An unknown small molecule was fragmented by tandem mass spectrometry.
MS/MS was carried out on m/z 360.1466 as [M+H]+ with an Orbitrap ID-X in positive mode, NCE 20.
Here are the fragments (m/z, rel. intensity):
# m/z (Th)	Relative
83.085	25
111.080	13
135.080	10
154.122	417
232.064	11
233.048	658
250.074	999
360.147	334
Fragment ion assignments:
250.074 C12H13ClN3O+, 233.048 C12H10ClN2O+, 154.122 C9H16NO+
m/z 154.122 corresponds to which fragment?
C9H16NO+
What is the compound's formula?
C19H22ClN3O2
Structural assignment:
O=C(CC1CCCC1)NCCn1nc(-c2ccc(Cl)cc2)ccc1=O
